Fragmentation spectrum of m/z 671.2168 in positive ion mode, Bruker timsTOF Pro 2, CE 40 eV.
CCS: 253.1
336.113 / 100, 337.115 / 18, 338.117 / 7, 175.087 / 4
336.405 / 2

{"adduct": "[2M+H]+", "neutral_mass": "335.1052", "formula": "C14H17N5O3S", "groups": "lactam; sulfonamide; pyridine; pyrazole", "smiles": "CN1C(=O)CC(NS(=O)(=O)c2cnn(C)c2)C1c1cccnc1"}
